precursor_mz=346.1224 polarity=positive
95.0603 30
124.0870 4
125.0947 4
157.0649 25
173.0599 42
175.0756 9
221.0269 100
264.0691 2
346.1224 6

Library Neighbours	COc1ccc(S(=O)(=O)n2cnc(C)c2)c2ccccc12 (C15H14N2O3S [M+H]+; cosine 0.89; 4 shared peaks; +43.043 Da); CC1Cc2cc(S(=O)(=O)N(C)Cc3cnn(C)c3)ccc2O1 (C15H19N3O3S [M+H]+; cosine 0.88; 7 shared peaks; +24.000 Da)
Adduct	[M+H]+
Formula	C17H19N3O3S
Rdbe	10
Smiles	COc1ccc(S(=O)(=O)N(C)Cc2cnn(C)c2)c2ccccc12
Instrument	Orbitrap ID-X
Collision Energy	NCE 30
